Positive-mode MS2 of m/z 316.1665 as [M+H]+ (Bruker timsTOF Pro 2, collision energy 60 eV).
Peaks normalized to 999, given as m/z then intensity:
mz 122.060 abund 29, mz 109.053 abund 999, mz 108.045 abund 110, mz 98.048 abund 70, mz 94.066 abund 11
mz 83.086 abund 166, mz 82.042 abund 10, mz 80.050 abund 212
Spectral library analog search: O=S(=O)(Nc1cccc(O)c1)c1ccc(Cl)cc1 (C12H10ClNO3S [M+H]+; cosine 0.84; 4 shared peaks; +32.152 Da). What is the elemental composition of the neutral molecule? C17H21N3O3. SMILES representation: n1nc(C)oc1COc1ccc(NC(=O)C2CCCCC2)cc1.
